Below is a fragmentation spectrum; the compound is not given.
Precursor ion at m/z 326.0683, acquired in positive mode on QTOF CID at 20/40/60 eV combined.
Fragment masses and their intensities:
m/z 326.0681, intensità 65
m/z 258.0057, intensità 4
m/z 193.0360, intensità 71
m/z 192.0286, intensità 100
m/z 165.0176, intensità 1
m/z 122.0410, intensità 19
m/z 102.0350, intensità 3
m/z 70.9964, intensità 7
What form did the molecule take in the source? [M+H]+
Give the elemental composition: C15H16FNO2S2
Q: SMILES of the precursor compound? O=S(=O)(Cc1csc(-c2ccccc2F)n1)C1CCCC1
